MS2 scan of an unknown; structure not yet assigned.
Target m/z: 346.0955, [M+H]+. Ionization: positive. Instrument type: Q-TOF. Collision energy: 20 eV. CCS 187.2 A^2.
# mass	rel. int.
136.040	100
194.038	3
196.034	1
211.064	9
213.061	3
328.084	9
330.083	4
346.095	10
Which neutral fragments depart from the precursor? H2O (water) to 328.084. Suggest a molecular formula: C17H16ClN3O3. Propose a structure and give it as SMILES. Cc1cc(=O)[nH]cc1C(=O)NC1CCN(c2ccccc2Cl)C1=O.
